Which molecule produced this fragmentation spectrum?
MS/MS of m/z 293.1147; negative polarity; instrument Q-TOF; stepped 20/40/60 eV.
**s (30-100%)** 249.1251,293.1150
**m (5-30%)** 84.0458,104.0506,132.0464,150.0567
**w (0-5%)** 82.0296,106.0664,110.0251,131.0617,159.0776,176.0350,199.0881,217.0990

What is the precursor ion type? [M-H]-. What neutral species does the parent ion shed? CO2 (carbon dioxide) to 249.1251. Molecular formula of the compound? C14H18N2O5. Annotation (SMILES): COC1COCC1NC(=O)NCc1ccc(C(=O)O)cc1.
